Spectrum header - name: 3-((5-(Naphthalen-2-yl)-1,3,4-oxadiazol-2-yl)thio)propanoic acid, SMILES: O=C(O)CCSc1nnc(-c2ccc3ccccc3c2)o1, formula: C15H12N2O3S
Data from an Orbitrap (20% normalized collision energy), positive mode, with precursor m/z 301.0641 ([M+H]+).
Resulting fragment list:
55.018 167
73.028 38
102.001 577
153.058 26
154.065 118
155.049 45
186.037 158
195.055 116
229.043 335
255.059 999
283.054 56
301.064 819
